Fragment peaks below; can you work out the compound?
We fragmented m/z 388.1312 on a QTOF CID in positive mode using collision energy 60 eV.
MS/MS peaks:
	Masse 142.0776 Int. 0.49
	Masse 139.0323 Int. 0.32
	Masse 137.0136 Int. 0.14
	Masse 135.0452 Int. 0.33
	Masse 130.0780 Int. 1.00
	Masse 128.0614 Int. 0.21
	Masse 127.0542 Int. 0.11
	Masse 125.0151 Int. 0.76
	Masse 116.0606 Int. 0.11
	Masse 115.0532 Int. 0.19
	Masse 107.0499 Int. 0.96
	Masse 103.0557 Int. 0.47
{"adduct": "[M+H]+", "neutral_mass": "387.1237", "diagnostic_ions": "125.0151 = chlorobenzyl", "formula": "C21H22ClNO4", "smiles": "CN(Cc1ccc(C(=O)O)cc1)C(=O)C1(c2cccc(Cl)c2)CCOCC1"}
